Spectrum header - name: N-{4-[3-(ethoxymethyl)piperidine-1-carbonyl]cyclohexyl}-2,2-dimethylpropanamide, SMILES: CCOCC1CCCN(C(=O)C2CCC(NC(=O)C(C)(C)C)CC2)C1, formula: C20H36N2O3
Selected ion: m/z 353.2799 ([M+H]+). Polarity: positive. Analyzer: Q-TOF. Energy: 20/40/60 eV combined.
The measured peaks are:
30-100%: m/z 126.0917 [C7H12NO+],144.1387 [C8H18NO+],252.1966 [C15H26NO2+],353.2810 [C20H37N2O3+]
5-30%: m/z 81.0705 [C6H9+],98.0970 [C6H12N+],102.0920 [C5H12NO+],182.1543 [C11H20NO+]
0-5%: m/z 79.0549 [C6H7+],210.1495 [C12H20NO2+],251.2125 [C15H27N2O+]
